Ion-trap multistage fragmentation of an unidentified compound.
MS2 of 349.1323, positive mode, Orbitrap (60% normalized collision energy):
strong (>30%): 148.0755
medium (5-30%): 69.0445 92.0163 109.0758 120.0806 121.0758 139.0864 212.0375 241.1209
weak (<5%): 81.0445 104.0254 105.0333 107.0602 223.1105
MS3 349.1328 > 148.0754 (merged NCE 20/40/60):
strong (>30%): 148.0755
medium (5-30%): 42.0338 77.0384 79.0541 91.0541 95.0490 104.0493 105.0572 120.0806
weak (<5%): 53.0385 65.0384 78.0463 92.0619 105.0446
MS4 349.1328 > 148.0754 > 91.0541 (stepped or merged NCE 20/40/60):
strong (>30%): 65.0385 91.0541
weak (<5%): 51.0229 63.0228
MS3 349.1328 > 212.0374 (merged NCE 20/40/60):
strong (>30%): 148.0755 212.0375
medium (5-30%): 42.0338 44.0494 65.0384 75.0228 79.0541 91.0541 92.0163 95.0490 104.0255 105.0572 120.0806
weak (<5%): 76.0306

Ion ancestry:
C16H21N4O3S+ -(C7H11N3O2S)-> C9H10NO+ -(C2H3NO)-> C7H7+
C16H21N4O3S+ -(C7H11N3)-> C9H10NO3S+
- Which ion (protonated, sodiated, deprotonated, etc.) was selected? [M+H]+
- Which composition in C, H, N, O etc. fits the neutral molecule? C16H20N4O3S
- Which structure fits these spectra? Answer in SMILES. CN(C)S(=O)(=O)c1ccc(C(=O)N2CC(Cn3ccnc3)C2)cc1
